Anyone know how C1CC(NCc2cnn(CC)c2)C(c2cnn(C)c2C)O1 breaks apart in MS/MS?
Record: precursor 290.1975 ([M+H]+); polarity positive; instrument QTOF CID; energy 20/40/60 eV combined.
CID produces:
Big peaks [> 30 %]: 81.0449 [C4H5N2+], 109.0762 [C6H9N2+]
Mid-size peaks [5–30 %]: 205.1454, 290.1972 [C15H24N5O+]
Small peaks [≤ 5 %]: 194.1294 [C10H16N3O+]
